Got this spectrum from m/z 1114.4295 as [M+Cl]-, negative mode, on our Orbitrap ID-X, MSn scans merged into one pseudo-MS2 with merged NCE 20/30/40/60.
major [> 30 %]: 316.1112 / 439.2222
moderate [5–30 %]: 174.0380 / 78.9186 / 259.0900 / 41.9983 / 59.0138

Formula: C57H70ClN7O10S
Smiles: CC(=O)N1c2ccc(-c3ccc(C(=O)NCCOCCOCCOCCOCC(=O)NC(C(=O)N4CC(O)CC4C(=O)NCc4ccc(-c5scnc5C)cc4)C(C)(C)C)cc3)cc2C(Nc2ccc(Cl)cc2)CC1C
Name: MZP-55
